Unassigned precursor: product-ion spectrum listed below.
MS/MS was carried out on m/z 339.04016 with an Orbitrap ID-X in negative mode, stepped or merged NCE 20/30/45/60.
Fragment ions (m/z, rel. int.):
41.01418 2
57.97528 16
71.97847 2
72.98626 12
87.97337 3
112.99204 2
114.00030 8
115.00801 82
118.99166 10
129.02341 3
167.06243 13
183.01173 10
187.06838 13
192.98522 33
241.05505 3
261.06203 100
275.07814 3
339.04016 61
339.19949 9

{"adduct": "[M-H]-", "formula": "C10H14F2N4O3S2", "smiles": "CS(=O)(=O)Nc1nnc(NC(=O)C2CCCC(F)(F)C2)s1", "name": "3,3-difluoro-N-(5-methanesulfonamido-1,3,4-thiadiazol-2-yl)cyclohexane-1-carboxamide"}
